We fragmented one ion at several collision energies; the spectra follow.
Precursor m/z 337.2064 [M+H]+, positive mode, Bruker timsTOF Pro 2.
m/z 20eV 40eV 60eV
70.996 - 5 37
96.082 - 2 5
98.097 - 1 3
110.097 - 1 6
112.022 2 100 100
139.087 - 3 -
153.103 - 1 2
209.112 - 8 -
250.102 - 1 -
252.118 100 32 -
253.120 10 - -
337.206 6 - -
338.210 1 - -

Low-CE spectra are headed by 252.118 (C12H18N3OS+); high-CE spectra are headed by 112.022 (C5H6NS+).
Formula: C17H28N4OS. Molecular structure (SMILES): CC(C)=CCNC(=O)NCC1CCN(Cc2csc(C)n2)CC1.
